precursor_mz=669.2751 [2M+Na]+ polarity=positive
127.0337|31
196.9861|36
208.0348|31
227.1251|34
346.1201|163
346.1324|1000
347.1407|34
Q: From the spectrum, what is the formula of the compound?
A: C19H18FN3O
Q: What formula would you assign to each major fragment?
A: 346.1324 C19H18FN3NaO+
Q: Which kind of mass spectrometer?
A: Bruker timsTOF Pro 2
Q: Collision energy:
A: 60 eV
Q: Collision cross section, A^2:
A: 242.2
